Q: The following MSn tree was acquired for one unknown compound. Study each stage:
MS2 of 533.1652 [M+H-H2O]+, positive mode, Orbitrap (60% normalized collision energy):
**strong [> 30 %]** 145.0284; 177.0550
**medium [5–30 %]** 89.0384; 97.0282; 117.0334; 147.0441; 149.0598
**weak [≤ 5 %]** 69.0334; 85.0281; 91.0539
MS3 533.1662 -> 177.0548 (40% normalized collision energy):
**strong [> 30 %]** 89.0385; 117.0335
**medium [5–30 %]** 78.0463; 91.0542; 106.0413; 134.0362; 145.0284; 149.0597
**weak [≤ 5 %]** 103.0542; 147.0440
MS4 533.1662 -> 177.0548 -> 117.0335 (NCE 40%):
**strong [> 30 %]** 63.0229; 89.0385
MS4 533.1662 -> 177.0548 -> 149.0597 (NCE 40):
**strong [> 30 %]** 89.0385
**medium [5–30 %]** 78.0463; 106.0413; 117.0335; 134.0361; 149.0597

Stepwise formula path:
C26H29O12+ -(C16H20O9)-> C10H9O3+ -(C2H4O2)-> C8H5O+
C26H29O12+ -(C16H20O9)-> C10H9O3+ -(CO)-> C9H9O2+
formula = C26H30O13
class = Cinnamic acids and derivatives / Hydroxycinnamic acids and derivatives
smiles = C=CC1C(OC2OC(CO)C(O)C(OC(=O)C=Cc3ccc(O)c(OC)c3)C2O)OC=C2C(=O)OCCC21O
